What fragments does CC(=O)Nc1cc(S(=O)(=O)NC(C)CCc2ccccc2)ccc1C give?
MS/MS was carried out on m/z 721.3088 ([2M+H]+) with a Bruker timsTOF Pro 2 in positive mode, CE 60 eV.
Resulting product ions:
# mass  Relative intensity [%]  Annotation
79.0539  2  C6H7+
91.0547  40  C7H7+
148.0760  100  C9H10NO+
166.0860  3
170.0280  6  C7H8NO2S+
212.0382  90  C9H10NO3S+
229.0649  14
CCS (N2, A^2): 243.3
